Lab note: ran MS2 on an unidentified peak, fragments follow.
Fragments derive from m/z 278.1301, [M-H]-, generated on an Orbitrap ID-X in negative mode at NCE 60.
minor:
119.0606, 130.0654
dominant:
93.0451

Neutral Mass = 279.1372
Precursor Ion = C17H16N3O-
Fragments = 93.0451 C5H5N2-
Formula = C17H17N3O
Rdbe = 11
Class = Organoheterocyclic compounds > Indoles and derivatives > N-alkylindoles
Groups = ketone, benzene ring, indole, imidazole
Smiles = Cn1cc(C(=O)C2CCc3nc[nH]c3C2)c2ccccc21
Name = Ramosetron
